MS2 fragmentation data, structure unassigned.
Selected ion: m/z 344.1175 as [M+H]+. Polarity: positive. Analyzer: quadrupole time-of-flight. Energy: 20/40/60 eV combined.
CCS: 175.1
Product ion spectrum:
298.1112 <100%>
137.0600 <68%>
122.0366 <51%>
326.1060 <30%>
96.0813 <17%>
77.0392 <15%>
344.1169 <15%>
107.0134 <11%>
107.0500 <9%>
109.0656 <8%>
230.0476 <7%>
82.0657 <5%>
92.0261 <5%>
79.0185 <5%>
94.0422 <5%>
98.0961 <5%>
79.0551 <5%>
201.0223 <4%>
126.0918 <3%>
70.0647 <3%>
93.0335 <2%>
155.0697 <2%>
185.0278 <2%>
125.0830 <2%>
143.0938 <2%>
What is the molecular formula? C15H21NO6S
Best-matching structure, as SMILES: COc1cc(OC)cc(S(=O)(=O)N2CCC(C(=O)O)C(C)C2)c1
